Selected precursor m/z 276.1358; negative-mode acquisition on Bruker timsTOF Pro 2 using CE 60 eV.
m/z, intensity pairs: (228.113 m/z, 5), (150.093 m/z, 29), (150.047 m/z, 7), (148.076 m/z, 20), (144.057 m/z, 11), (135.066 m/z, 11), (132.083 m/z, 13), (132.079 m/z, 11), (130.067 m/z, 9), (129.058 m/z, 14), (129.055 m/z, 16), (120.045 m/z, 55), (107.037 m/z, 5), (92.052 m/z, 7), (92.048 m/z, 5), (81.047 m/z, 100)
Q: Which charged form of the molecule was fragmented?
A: [M-H]-
Q: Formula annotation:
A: C14H19N3O3
Q: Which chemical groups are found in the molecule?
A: carboxylic acid, amide, pyrrolidine, pyrazole
Q: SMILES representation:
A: Cn1nccc1C(=O)N1C(C(=O)O)CC2CCCCC21
